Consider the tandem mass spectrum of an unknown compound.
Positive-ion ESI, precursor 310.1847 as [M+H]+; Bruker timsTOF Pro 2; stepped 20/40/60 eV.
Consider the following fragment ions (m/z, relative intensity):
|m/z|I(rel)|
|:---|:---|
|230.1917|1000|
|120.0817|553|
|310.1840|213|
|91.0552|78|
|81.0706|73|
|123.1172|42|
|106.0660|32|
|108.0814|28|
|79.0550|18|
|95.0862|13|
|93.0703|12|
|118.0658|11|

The [M+H]+ assignment implies a neutral mass of 310.1847 - 1.0073 = 309.1774 Da.
formula_candidates=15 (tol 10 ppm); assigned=C17H27NO2S; error=+3.8 ppm; rdbe=5
So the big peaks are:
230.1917 C16H24N+, loss of CH4O2S
123.1172 C9H15+, loss of C8H13NO2S
120.0817 C8H10N+, loss of C9H18O2S
106.0660 C7H8N+, loss of C10H20O2S
91.0552 C7H7+, loss of C10H21NO2S; benzyl/tropylium
81.0706 C6H9+, loss of C11H19NO2S
Substructure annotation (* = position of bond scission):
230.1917 *Cc1ccccc1NCC1CCCC(C)(C)C1
123.1172 *CC1CCCC(C)(C)C1
120.0817 *CNc1ccccc1C*
91.0552 *Cc1ccccc1*
Spectrum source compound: CC1(C)CCCC(CNc2ccccc2CS(C)(=O)=O)C1, C17H27NO2S.
